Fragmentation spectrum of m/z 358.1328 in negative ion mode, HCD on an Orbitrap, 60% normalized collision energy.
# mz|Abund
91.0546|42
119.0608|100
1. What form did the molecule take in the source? [M+Cl]-
2. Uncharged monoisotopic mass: 323.1634
3. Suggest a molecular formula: C19H21N3O2
4. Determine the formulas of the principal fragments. 119.0608 C7H7N2-
5. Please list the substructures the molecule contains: amide; benzene ring
6. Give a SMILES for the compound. CC(C)C(NC(=O)c1ccccc1)C(=O)NN=Cc1ccccc1
